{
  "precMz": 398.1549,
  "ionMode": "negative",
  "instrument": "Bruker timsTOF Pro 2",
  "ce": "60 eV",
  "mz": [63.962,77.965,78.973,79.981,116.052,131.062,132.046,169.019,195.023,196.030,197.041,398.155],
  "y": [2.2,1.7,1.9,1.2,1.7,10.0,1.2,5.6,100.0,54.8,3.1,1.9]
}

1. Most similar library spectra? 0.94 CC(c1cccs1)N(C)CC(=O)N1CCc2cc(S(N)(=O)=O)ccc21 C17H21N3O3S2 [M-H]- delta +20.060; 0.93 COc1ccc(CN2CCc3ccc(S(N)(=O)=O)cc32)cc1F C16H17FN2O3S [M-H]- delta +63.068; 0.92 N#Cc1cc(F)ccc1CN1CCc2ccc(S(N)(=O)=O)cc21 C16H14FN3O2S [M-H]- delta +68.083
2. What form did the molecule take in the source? [M-H]-
3. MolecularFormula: C21H25N3O3S
4. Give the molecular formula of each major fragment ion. 196.030 C8H8N2O2S-; 195.023 C8H7N2O2S-; 169.019 C7H7NO2S-; 131.062 C8H7N2-
5. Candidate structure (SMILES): NS(=O)(=O)c1ccc2c(c1)CCN2C(=O)CN1CCCCCc2ccccc21
